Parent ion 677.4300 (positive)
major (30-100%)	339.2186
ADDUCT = [2M+H]+
FORMULA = C20H26N4O
FRAGMENTS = 339.2186 C20H27N4O+
INSTRUMENT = Bruker timsTOF Pro 2
COLLISION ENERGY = 40 eV
CCS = 254.9
